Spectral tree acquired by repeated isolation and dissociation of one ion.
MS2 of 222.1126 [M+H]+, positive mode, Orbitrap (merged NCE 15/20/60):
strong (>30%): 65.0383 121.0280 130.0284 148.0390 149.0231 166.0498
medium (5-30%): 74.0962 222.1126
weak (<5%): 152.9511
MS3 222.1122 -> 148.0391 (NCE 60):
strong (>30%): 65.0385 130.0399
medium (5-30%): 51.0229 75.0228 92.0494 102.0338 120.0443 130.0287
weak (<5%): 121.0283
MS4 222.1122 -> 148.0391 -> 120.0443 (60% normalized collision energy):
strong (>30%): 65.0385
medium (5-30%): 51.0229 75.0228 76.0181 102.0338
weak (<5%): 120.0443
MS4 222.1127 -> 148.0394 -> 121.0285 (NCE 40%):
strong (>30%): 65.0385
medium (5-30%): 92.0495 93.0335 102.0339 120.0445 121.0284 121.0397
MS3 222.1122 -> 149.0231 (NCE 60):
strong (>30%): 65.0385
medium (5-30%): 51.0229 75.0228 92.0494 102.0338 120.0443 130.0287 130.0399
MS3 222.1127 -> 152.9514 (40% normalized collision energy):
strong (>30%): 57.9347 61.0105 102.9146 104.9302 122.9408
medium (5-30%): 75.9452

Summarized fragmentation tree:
C12H16NO3+ -(C4H10O)-> C8H6NO2+ -(CO)-> C7H6NO+
C12H16NO3+ -(C4H10O)-> C8H6NO2+ -(CHN)-> C7H5O2+
C12H16NO3+ -(C4H11N)-> C8H5O3+
Q: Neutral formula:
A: C12H15NO3
Q: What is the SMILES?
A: C(C)(C)(C)NC(=O)c1ccccc1C(=O)O
